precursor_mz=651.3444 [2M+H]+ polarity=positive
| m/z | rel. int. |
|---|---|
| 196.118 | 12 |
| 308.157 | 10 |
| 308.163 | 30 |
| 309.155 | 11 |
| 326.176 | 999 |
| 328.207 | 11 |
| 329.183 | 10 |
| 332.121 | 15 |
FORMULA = C20H23NO3
SMILES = COc1ccc2cccc(CC(=O)N3CCC(O)(C4CC4)C3)c2c1
INSTRUMENT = Bruker timsTOF Pro 2
COLLISION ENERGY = 20 eV
CCS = 248.8
